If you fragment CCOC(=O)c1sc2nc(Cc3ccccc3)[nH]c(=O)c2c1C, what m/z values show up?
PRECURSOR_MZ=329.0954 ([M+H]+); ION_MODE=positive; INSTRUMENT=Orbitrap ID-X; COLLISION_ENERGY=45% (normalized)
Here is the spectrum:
>30%: 301.064 [C15H13N2O3S+]
5-30%: 91.054 [C7H7+] / 184.006 / 196.006 / 214.017 / 223.017 [C9H7N2O3S+] / 241.028 / 329.094 [C17H17N2O3S+]
